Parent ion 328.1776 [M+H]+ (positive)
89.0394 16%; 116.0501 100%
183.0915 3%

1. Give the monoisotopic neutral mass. 327.1695
2. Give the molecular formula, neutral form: C17H21N5O2
3. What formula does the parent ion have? C17H22N5O2+
4. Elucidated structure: c1(C#N)cccc(CN2CC(OC)CC2c2n[nH]c(=O)n2CC)c1
5. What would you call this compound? 3-{[(2S,4S)-2-(4-ethyl-5-oxo-4,5-dihydro-1H-1,2,4-triazol-3-yl)-4-methoxypyrrolidin-1-yl]methyl}benzonitrile
6. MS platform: Bruker timsTOF Pro 2
7. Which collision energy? 60 eV
8. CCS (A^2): 181.7
